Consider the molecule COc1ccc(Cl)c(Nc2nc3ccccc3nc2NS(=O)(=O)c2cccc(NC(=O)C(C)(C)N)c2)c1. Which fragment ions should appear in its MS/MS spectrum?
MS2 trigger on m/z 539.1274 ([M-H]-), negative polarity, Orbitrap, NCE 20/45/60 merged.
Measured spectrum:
92.0505:37[C6H6N-] 156.0221:67[C7H7ClNO-] 177.1033:164[C10H13N2O-] 181.9917:53[C7H4NO3S-] 193.0981:30 233.0831:25[C14H9N4-] 241.0647:173 247.0620:124 248.0700:73 318.1349:106 339.0879:49 375.0641:34 412.1767:31 448.1529:132 466.0370:41[C21H13ClN5O4S-] 539.1259:999[C25H24ClN6O4S-]
